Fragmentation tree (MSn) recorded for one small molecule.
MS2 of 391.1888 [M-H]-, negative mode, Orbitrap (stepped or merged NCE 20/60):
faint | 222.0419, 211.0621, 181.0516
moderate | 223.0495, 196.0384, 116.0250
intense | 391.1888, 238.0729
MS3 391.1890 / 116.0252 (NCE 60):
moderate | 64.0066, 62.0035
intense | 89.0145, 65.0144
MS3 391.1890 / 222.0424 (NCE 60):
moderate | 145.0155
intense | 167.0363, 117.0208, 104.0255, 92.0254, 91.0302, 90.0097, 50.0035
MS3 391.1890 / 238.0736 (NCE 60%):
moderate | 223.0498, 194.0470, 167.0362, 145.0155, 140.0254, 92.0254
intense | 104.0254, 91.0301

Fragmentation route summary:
C21H23N6O2-, minus C10H19NO gives C11H4N5O-
C21H23N6O2-, minus C9H15NO gives C12H8N5O-
FORMULA	C21H24N6O2
SMILES	C12CC3CC1C(C3OC)N(C(=O)Nc1c(-c3cnn(C)c3)nc3ccccn13)C2
